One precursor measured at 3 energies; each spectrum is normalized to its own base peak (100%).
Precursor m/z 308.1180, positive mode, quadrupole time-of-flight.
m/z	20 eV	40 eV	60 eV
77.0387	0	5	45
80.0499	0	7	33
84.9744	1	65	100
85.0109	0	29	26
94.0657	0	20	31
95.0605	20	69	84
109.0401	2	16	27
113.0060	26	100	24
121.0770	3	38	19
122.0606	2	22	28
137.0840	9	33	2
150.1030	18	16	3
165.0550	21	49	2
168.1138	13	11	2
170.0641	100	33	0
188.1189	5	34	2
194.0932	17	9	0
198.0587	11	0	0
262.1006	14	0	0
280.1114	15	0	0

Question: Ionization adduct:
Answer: [M+H]+
Question: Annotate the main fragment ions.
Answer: 194.0932 C9H12N3O2+; 168.1138 C8H14N3O+; 150.1030 C8H12N3+; 122.0606 C7H8NO+; 121.0770 C7H9N2+; 109.0401 C5H5N2O+; 95.0605 C5H7N2+; 80.0499 C5H6N+
Question: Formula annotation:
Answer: C13H17N5O2S
Question: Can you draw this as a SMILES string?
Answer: CCc1nnsc1C(=O)NC1CCOC1c1cnn(C)c1
